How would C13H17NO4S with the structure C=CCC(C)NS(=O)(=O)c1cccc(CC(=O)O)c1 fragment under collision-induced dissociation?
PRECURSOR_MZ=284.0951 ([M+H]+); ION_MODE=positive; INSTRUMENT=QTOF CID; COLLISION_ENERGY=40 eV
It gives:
77.040:51 79.055:69 89.039:21 107.049:15 117.035:19 135.044:100 163.052:31 170.025:22
CCS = 224.4
